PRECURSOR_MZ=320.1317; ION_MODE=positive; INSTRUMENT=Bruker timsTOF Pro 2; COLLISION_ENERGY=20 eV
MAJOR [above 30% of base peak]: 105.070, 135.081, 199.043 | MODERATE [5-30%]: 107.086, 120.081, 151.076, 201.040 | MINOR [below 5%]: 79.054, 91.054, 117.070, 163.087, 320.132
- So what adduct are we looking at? [M+H]+
- Deduce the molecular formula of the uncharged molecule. C17H21NO3S
- Structural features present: methoxy, sulfonamide, benzene ring
- Write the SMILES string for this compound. COc1ccc(S(=O)(=O)NCCc2ccccc2)c(C)c1C
